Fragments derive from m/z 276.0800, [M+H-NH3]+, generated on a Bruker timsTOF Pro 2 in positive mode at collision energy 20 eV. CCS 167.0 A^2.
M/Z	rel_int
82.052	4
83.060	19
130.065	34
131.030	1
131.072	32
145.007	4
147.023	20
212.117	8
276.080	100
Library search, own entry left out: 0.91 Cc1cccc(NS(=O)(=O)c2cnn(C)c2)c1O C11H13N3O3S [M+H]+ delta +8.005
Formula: C13H16N4O2S
Assigned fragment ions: 145.007 C4H5N2O2S+; 131.072 C9H9N+; 130.065 C9H8N+; 83.060 C4H7N2+; 82.052 C4H6N2+
Moieties: primary amine, sulfonamide, benzene ring, imidazole
Predicted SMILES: Cn1cnc(S(=O)(=O)NC2Cc3ccccc3C2N)c1
